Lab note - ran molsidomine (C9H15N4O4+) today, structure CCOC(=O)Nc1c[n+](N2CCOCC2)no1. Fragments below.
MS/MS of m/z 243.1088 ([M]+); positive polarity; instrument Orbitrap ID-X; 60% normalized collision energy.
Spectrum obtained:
(86.0599,6) = C4H8NO+;(56.0494,100) = C3H6N+;(41.0260,3) = C2H3N+
